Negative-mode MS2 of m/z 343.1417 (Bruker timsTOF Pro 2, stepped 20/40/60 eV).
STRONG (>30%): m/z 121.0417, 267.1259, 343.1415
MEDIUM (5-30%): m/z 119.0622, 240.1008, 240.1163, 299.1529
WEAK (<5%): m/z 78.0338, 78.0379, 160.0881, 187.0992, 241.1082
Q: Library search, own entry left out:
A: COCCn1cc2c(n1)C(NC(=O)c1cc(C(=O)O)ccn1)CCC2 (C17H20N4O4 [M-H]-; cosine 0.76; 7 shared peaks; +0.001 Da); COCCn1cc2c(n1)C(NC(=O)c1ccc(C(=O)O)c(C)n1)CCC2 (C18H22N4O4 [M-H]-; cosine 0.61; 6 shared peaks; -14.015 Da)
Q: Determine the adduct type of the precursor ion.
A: [M-H]-
Q: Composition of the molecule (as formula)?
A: C17H20N4O4
Q: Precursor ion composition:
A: C17H19N4O4-
Q: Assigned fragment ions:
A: 299.1529 C16H19N4O2-, 267.1259 C15H15N4O-, 240.1163 C14H14N3O-, 121.0417 C6H5N2O-, 119.0622 C7H7N2-
Q: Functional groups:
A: carboxylic acid; amide; methoxy; pyridine; pyrazole
Q: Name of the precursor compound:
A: 5-{[2-(2-methoxyethyl)-4,5,6,7-tetrahydro-2H-indazol-7-yl]carbamoyl}pyridine-3-carboxylic acid
Q: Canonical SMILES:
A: COCCn1cc2c(n1)C(NC(=O)c1cncc(C(=O)O)c1)CCC2
